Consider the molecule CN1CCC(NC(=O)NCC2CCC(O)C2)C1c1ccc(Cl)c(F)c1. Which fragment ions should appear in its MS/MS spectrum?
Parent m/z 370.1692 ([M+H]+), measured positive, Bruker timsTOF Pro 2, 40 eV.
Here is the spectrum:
81.0703   0.05 "C6H9+", 134.0529   0.03 "C9H7F+", 143.0061   0.02 "C7H5ClF+", 146.0531   0.02 "C10H7F+", 169.0218   0.04 "C9H7ClF+", 172.0327   0.05 "C8H8ClFN+", 177.0951   0.05 "C11H12FN+", 181.0215   0.03 "C10H7ClF+", 186.0485   0.15 "C9H10ClFN+", 198.0485   0.10 "C10H10ClFN+",
210.0487   0.04 "C11H10ClFN+", 212.0639   1.00 "C11H12ClFN+", 229.0906   0.25 "C11H15ClFN2+", 255.0698   0.13 "C12H13ClFN2O+"
CCS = 195.2
